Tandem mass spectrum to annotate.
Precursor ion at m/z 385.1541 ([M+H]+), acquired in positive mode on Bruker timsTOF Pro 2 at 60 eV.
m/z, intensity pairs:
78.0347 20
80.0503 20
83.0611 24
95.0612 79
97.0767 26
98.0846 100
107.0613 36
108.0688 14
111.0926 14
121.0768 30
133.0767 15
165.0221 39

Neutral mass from [M+H]+: 385.1541 - 1.0073 = 384.1468 Da.
Accurate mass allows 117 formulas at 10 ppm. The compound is C19H21ClN6O (+0.7 ppm, 12 rings plus double bonds).
Interpretation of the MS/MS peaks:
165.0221 C8H6ClN2+, loss of C11H16N4O
121.0768 C7H9N2+, loss of C12H13ClN4O
98.0846 C5H10N2+, loss of C14H12ClN4O
97.0767 C5H9N2+, loss of C14H13ClN4O
95.0612 C5H7N2+, loss of C14H15ClN4O
Fragment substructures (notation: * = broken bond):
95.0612 *c1ccnc(N)c1
Identified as 4-[(4-{[3-(4-chlorophenyl)-1,2,4-oxadiazol-5-yl]methyl}piperazin-1-yl)methyl]pyridin-2-amine (C19H21ClN6O); SMILES: Nc1cc(CN2CCN(Cc3nc(-c4ccc(Cl)cc4)no3)CC2)ccn1
